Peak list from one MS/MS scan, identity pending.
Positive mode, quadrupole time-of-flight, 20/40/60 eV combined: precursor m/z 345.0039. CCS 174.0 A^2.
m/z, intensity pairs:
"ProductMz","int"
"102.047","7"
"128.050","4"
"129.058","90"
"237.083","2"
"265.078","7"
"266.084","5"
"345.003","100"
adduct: [M+H]+
formula: C16H10BrFN2O
groups: amide; benzene ring; pyridine; aryl fluoride; aryl bromide
name: N-(2-bromo-5-fluorophenyl)quinoline-6-carboxamide
smiles: O=C(Nc1cc(F)ccc1Br)c1ccc2ncccc2c1
